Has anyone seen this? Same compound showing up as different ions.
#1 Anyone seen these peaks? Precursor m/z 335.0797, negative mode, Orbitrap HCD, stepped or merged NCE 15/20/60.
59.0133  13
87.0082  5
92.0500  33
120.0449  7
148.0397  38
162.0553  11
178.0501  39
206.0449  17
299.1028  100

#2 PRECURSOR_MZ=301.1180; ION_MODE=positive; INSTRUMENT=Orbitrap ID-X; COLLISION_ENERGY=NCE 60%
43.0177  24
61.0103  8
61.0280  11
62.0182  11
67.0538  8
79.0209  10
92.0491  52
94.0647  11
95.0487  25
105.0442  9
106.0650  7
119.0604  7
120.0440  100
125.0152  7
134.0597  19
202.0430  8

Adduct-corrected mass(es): 300.1103 from 335.0797 as [M+Cl]-, 300.1107 from 301.1180 as [M+H]+.
Question: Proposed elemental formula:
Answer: C16H16N2O4
Question: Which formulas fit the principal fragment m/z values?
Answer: from the [M+Cl]- precursor, 299.1028 C16H15N2O4-; 206.0449 C10H8NO4-; 148.0397 C8H6NO2-; 92.0500 C6H6N-; 59.0133 C2H3O2-
Question: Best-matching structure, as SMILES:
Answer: O=C(Nc1ccccc1)C(O)C(O)C(=O)Nc1ccccc1
Question: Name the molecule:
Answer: 2,3-dihydroxy-N,N'-diphenylbutanediamide
